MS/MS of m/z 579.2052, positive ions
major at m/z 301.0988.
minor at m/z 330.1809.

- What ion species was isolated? [2M+Na]+
- Neutral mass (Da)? 278.1089
- Candidate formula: C14H18N2O2S
- Precursor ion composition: C28H36N4NaO4S2+
- Instrument: Bruker timsTOF Pro 2
- Energy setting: 20/40/60 eV combined
- CCS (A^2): 229.0
